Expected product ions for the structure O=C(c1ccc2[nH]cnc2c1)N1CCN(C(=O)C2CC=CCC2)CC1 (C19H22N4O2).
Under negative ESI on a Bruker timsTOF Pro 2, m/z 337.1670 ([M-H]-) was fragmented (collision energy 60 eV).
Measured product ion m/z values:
ProductMz | 115.0310 | 116.0383 | 142.0421 | 143.0608 | 144.0332 | 145.0394 | 172.0516 | 184.0514 | 185.0580 | 186.0669 | 186.0721 | 227.0948 | 229.1098 | 283.1204
intensity | 0.13 | 1.00 | 0.09 | 0.02 | 0.04 | 0.04 | 0.22 | 0.09 | 0.06 | 0.15 | 0.03 | 0.74 | 0.04 | 0.47
Ion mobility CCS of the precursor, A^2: 192.6
